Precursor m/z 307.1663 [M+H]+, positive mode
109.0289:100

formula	C16H22N2O4
rdbe	7
smiles	Cc1occc1C(=O)N1CCC(C2OCCC2C(N)=O)CC1
instrument	Bruker timsTOF Pro 2
collision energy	40 eV
ccs	167.2
